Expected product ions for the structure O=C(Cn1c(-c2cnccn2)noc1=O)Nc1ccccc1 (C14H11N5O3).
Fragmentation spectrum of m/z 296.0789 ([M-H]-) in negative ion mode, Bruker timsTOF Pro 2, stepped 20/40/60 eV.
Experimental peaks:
92.0514; 0.09 C6H6N- | 117.0458; 0.02 | 147.0556; 0.04 | 163.0263; 1.00 C6H3N4O2- | 175.0514; 0.76 | 177.0420; 0.11 C7H5N4O2- | 296.0794; 0.17 C14H10N5O3-.
